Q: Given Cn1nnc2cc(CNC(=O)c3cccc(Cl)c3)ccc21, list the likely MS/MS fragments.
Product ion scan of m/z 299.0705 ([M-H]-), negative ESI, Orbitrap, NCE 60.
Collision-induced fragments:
41.998 92 CNO-
116.050 13 C8H6N-
117.045 100 C7H5N2-
131.062 12
158.048 12
255.032 24
